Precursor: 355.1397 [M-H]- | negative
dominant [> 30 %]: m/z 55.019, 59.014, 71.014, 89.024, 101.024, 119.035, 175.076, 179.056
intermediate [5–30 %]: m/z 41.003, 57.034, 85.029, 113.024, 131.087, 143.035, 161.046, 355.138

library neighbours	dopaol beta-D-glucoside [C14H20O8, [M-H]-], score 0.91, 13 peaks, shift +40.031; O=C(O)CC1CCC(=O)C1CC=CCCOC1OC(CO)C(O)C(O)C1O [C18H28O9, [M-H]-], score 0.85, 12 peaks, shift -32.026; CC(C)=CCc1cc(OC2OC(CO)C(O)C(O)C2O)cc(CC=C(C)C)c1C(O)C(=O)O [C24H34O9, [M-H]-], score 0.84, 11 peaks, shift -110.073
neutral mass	356.1471
formula	C17H24O8
neutral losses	C6H12O6 (a hexose) to 175.076
rdbe	6
class	Fatty acyl glycosides
smiles	O=C(O)CC(CCc1ccccc1)OC1OC(CO)C(O)C(O)C1O
main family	Lamiaceae
instrument	Orbitrap ID-X, MSn scans merged into one pseudo-MS2
collision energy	NCE 15/20/40/60 merged
